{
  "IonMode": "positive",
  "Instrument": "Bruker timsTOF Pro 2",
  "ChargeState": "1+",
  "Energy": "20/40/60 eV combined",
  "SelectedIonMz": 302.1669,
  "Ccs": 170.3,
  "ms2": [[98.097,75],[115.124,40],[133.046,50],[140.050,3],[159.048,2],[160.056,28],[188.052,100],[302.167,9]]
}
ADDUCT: [M+H]+
PRECURSOR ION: C17H21FN3O+
FRAGMENTS: 188.052 C11H7FNO+; 160.056 C10H7FN+; 115.124 C6H15N2+; 98.097 C6H12N+
FORMULA: C17H20FN3O
GROUPS: amide, primary amine, benzene ring, piperidine, aryl fluoride
SMILES: NCC1CCN(C(=O)c2c[nH]cc2-c2ccc(F)cc2)CC1
